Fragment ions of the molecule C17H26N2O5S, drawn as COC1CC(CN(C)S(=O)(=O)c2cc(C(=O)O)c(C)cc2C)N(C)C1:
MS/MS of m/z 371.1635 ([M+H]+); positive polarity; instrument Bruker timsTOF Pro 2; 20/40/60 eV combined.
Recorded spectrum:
{"mz": [80.0494, 81.0572, 82.0650, 85.0645, 94.0655, 96.0810, 97.0760, 114.0916, 128.1074, 149.0603, 371.1642],
 "intensity": [3, 6, 16, 2, 6, 22, 2, 12, 62, 3, 100]}
Collision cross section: 182.2
